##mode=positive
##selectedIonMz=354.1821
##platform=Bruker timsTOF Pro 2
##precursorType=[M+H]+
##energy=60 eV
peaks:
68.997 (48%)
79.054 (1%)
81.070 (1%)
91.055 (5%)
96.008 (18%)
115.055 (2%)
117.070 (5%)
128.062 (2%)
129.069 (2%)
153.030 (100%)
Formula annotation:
C20H23N3O3
Parent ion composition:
C20H24N3O3+
Identify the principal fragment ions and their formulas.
153.030 C6H5N2O3+; 117.070 C9H9+; 96.008 C4H2NO2+
The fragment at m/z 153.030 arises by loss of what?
C14H19N
Putative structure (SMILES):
Cn1c(=O)[nH]cc(C(=O)N2CC3(CCCCC3)C2c2ccccc2)c1=O
Which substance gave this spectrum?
3-methyl-5-{1-phenyl-2-azaspiro[3.5]nonane-2-carbonyl}-1,2,3,4-tetrahydropyrimidine-2,4-dione
